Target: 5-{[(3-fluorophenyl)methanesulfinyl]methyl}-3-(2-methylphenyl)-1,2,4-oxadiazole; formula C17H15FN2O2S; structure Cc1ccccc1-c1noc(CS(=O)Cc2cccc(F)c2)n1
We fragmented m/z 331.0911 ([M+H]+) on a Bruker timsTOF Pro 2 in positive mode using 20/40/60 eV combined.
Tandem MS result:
mass_to_charge:83.029 | y:0.10 / mass_to_charge:107.049 | y:0.05 / mass_to_charge:109.045 | y:1.00 / mass_to_charge:132.068 | y:0.03 / mass_to_charge:133.076 | y:0.03 / mass_to_charge:149.071 | y:0.28 / mass_to_charge:199.022 | y:0.05 / mass_to_charge:331.091 | y:0.04
